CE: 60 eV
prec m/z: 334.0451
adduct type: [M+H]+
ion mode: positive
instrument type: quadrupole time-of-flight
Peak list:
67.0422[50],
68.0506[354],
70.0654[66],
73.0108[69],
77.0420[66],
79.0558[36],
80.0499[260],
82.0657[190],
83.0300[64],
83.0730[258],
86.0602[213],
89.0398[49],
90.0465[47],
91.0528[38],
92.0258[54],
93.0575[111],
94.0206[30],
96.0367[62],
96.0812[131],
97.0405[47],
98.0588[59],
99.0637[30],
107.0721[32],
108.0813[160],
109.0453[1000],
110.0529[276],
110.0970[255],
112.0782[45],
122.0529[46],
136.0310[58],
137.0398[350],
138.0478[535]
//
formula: C13H17BrFNO3
smiles: OCC1CC(O)CN1CCOc1cc(F)cc(Br)c1
